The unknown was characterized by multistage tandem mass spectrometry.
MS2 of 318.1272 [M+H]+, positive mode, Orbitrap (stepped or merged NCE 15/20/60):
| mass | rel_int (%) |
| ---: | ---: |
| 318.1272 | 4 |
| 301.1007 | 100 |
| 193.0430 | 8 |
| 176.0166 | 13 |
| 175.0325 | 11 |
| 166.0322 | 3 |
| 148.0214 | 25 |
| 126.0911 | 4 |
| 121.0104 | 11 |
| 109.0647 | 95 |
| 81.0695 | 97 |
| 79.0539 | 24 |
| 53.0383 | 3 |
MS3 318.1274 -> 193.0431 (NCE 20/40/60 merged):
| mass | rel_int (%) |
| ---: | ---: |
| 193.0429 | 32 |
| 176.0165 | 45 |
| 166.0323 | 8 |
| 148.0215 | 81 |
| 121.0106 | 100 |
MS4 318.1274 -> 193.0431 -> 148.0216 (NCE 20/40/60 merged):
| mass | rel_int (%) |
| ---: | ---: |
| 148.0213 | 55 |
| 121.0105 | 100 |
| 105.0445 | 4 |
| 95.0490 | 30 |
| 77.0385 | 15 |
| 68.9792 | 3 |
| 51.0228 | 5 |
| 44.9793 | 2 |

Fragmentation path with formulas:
C16H20N3O2S+ -(C7H11NO)-> C9H9N2OS+ -(CH3NO)-> C8H6NS+
Which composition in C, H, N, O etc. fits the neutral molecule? C16H19N3O2S. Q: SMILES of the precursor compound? NC(=O)C1CCCCC1NC(=O)Cc1nsc2ccccc12.
